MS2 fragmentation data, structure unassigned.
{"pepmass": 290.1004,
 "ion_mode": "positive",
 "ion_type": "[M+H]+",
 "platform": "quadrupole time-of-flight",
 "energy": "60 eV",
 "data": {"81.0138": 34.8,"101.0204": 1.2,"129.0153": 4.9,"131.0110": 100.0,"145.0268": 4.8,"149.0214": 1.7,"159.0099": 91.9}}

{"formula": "C13H14F3NO3", "smiles": "COC1CC(CO)N(C(=O)c2ccc(F)c(F)c2F)C1"}
